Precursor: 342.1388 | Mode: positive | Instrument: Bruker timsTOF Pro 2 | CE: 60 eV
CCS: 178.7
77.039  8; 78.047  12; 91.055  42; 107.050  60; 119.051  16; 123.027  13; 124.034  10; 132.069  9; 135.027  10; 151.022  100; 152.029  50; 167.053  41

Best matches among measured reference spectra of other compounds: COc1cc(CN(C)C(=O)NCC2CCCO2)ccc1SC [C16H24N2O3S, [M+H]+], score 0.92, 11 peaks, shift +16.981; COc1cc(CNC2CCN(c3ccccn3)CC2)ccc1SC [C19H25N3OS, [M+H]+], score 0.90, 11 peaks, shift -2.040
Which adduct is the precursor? [M+H]+
Formulas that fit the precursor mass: C13H22ClF2N3O3 (-0.7 ppm), C17H19N5OS (+1.4 ppm), C12H14F3N9 (-2.6 ppm), C11H21ClF5N3O (+6.4 ppm), C18H20N3O2P (+6.5 ppm); 55 CHNOPSFCl formulas within 10 ppm
Deduce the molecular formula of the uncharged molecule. C17H19N5OS
Formula, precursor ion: C17H20N5OS+
Functional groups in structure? methoxy; aniline nitrogen; thioether; benzene ring
Which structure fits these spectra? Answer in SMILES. COc1cc(CNc2cccc(-n3nnnc3C)c2)ccc1SC
Compound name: N-{[3-methoxy-4-(methylsulfanyl)phenyl]methyl}-3-(5-methyl-1H-1,2,3,4-tetrazol-1-yl)aniline
